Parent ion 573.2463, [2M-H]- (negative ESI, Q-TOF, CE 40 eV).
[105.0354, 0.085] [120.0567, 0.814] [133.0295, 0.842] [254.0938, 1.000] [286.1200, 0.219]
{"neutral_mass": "287.1270", "formula": "C15H17N3O3", "fragments": "286.1200 C15H16N3O3-; 254.0938 C14H12N3O2-; 133.0295 C8H5O2-; 120.0567 C6H6N3-; 105.0354 C7H5O-", "rdbe": "9", "smiles": "COC(C(=O)N1CCc2[nH]ncc2C1)c1ccc(O)cc1", "name": "2-(4-hydroxyphenyl)-2-methoxy-1-{1H,4H,5H,6H,7H-pyrazolo[4,3-c]pyridin-5-yl}ethan-1-one"}
